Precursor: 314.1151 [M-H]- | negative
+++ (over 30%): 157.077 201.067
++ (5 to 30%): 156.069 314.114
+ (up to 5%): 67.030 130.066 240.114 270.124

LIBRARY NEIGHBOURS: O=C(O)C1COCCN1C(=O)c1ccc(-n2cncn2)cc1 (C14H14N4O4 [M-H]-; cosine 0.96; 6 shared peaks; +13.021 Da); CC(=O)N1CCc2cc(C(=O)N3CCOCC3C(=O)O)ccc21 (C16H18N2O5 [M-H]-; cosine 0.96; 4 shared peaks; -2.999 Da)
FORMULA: C16H17N3O4
RDBE: 10
SMILES: Cc1cc(C(=O)N2CCOCC2C(=O)O)ccc1-n1cccn1
INSTRUMENT: Bruker timsTOF Pro 2
COLLISION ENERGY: stepped 20/40/60 eV
CCS: 181.0
